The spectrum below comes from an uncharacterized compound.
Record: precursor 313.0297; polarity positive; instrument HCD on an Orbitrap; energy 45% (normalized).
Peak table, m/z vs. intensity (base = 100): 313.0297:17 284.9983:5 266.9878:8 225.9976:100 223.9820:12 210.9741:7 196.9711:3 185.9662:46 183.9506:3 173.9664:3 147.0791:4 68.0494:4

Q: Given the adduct [M+H]+, what is the neutral mass? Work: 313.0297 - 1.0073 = 312.0224 Da.
Elemental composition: C11H13BrN4O2, +0.8 ppm, RDBE 7.
So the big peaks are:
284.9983 C9H10BrN4O2+, loss of ethylene (C2H4)
266.9878 C9H8BrN4O+, loss of C2H6O
225.9976 C8H9BrN3+, loss of C3H5NO2
223.9820 C8H7BrN3+, loss of C3H7NO2
185.9662 C5H5BrN3+, loss of C6H9NO2
We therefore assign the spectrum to C1CN(C2CCN(c3ncc(Br)cn3)C2)C(=O)O1, a compound of formula C11H13BrN4O2.
Caveat: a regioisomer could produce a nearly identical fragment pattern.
